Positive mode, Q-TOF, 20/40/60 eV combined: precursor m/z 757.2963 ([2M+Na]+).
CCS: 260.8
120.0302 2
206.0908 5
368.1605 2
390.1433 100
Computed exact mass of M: 367.1532. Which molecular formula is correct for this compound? C20H21N3O4. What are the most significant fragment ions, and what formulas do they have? 390.1433 C20H21N3NaO4+; 206.0908 C8H13N3NaO2+. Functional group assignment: amide; methoxy; benzene ring; pyrrolidine. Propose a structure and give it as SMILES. COC1CC(c2nnc(C)o2)N(C(=O)COc2ccc3ccccc3c2)C1. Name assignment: 1-[(2R,4R)-4-methoxy-2-(5-methyl-1,3,4-oxadiazol-2-yl)pyrrolidin-1-yl]-2-(naphthalen-2-yloxy)ethan-1-one.
